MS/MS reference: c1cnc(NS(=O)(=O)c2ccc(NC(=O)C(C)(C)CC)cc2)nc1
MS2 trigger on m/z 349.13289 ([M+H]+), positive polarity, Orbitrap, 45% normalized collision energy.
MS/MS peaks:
strong (>30%): 71.08541 [C5H11+]
medium (5-30%): 96.05551 [C4H6N3+] 190.12250 [C12H16NO+] 192.13818 [C12H18NO+] 254.08435 [C12H16NO3S+]
weak (<5%): 41.03863 [C3H5+] 43.05426 [C3H7+] 120.04430 [C7H6NO+] 131.06029 176.01242 185.08200 206.11752 283.15527
